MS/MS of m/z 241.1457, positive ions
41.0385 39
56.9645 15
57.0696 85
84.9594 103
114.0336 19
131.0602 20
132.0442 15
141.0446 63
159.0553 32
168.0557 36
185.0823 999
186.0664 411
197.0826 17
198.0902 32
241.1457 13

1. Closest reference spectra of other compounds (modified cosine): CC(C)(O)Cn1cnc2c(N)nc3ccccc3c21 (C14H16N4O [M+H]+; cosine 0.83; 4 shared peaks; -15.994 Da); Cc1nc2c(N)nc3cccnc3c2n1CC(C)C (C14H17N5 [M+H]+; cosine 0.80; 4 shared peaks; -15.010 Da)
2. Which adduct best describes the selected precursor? [M+H]+
3. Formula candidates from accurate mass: C11H17FN4O (-0.9 ppm), C13H21ClN2 (-3.8 ppm), C14H16N4 (+3.9 ppm), C10H21FO5 (+4.7 ppm)
4. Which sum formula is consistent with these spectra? C14H16N4
5. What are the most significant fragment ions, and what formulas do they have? 185.0823 C10H9N4+; 57.0696 C4H9+; 41.0385 C3H5+
6. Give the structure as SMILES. CC(C)Cn1cnc2c(N)nc3ccccc3c21
7. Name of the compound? Imiquimod
8. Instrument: Orbitrap ID-X
9. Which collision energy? 60% (normalized)
